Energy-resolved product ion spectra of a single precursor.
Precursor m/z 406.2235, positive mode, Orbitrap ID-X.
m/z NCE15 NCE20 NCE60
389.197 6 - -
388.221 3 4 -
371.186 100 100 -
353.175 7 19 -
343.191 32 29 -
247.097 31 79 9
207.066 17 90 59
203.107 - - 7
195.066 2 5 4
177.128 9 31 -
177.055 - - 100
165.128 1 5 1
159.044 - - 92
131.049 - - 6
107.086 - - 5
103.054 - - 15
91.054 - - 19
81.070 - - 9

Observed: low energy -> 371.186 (C22H27O5+) base peak; high energy -> 177.055 (C10H9O3+) base peak.
Ion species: [M+NH4]+
Based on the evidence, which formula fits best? C22H28O6
State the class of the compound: Prenol lipids / Terpene lactones
Q: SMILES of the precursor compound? COc1c(C)c2c(c(O)c1CC=C(C)CCC=C(C)CCC(=O)O)C(=O)OC2
Identity: Mycophenolic acid IV
